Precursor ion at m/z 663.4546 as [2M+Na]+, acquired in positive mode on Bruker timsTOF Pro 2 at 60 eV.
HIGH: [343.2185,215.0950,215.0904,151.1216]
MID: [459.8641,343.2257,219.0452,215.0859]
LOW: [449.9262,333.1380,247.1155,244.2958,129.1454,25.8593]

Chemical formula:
C16H28N6O
Assigned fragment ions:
215.0904 C9H12N4NaO+, 151.1216 C7H16N2Na+
What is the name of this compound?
3-(1-cyclohexyl-1H-1,2,4-triazol-3-yl)-1-[2-(piperidin-1-yl)ethyl]urea
Tentative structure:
O=C(NCCN1CCCCC1)Nc1ncn(C2CCCCC2)n1
